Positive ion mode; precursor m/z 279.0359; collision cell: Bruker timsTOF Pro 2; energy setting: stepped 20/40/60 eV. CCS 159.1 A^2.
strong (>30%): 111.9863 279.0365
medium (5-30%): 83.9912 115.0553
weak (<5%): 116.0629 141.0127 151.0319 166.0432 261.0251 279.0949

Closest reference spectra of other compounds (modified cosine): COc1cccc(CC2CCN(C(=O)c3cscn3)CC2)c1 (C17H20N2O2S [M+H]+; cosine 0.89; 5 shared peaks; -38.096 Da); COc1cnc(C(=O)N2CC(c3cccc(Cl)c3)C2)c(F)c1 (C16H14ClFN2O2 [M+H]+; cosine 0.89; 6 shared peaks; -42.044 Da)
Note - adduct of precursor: [M+H]+
Calc. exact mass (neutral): 278.0281
Which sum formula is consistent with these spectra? C13H11ClN2OS
Q: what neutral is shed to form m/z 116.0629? C4H4ClN2OS
Proper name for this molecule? 7-chloro-2-(1,3-thiazole-4-carbonyl)-1,2,3,4-tetrahydroisoquinoline
What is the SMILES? O=C(c1cscn1)N1CCc2ccc(Cl)cc2C1
